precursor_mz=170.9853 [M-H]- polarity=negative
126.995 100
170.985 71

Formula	C7H5ClO3
Neutral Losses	CO2 (carbon dioxide) to 126.995
Class	Benzene and substituted derivatives / Benzoic acids and derivatives
Name	4-Chlorosalicylic acid
Smiles	O=C(O)c1ccc(Cl)cc1O
Instrument	Orbitrap ID-X
Collision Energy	20% (normalized)
